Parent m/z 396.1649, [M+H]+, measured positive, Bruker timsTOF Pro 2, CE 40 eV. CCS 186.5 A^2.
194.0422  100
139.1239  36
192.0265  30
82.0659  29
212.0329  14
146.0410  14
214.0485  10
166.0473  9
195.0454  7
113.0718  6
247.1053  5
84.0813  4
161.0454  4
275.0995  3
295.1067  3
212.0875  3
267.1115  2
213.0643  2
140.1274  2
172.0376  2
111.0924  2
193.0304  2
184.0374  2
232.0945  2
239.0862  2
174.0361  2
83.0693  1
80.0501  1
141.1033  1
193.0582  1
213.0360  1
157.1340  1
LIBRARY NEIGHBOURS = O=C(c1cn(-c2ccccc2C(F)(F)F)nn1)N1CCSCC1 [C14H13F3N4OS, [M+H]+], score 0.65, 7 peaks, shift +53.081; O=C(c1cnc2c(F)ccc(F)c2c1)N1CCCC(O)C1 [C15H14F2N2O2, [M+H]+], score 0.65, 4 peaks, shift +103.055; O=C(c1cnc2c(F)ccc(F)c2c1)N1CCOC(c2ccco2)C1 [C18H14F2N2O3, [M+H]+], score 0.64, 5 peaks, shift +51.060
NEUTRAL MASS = 395.1569
FORMULA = C18H20F3N5O2
GROUPS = amide; benzene ring; piperidine; trifluoromethyl
SMILES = CC(=O)N(C)C1CCN(C(=O)c2cn(-c3ccccc3C(F)(F)F)nn2)CC1
